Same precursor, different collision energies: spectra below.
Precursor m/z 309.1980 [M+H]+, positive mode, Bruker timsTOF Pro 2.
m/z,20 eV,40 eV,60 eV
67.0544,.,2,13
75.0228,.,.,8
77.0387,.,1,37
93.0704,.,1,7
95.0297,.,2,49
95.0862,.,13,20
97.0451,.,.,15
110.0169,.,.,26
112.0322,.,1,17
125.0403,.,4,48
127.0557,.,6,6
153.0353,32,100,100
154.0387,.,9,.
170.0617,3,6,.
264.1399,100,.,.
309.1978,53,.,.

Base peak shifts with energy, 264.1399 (C15H19FNO2+) first, then 153.0353 (C8H6FO2+) at the top of the ramp.
fragments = 264.1399 C15H19FNO2+; 153.0353 C8H6FO2+; 125.0403 C7H6FO+; 112.0322 C6H5FO+; 110.0169 C6H3FO+; 97.0451 C6H6F+; 95.0862 C7H11+; 95.0297 C6H4F+
formula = C17H25FN2O2
smiles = COc1ccc(C(=O)NCC2(N(C)C)CCCCC2)cc1F
name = N-{[1-(dimethylamino)cyclohexyl]methyl}-3-fluoro-4-methoxybenzamide
